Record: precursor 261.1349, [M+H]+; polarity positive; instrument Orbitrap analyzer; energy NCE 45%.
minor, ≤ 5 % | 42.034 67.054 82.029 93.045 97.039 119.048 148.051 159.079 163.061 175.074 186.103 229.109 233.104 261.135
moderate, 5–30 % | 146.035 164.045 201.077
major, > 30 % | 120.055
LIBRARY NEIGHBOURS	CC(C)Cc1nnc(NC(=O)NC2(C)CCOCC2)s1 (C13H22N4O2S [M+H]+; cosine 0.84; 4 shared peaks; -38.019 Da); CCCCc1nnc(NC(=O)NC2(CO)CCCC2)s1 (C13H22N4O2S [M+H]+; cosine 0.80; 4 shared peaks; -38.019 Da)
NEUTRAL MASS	260.1273
FORMULA	C13H16N4O2
FRAGMENTS	201.077 C10H9N4O+; 146.035 C7H4N3O+; 120.055 C6H6N3+
SMILES	C(=O)(NCC1(OC)CCC1)c1cnc2cccnn12
